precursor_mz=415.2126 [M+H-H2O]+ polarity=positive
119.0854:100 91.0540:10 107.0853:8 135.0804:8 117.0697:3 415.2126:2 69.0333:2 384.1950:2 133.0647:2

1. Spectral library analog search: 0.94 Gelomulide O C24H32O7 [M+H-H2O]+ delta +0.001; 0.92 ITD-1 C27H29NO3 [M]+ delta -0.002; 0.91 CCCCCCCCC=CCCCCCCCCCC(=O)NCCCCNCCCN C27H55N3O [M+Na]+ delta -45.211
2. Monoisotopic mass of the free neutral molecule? 432.2148
3. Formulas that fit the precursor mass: C17H38ClN2O6P (+0.7 ppm), C24H32O7 (+2.5 ppm), C18H33FN6OS2 (+4.1 ppm); 64 CHNOPSFCl formulas within 5 ppm
4. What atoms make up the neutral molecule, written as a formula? C24H32O7
5. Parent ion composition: C24H31O6+
6. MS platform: Orbitrap ID-X
7. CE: stepped or merged NCE 20/30/60
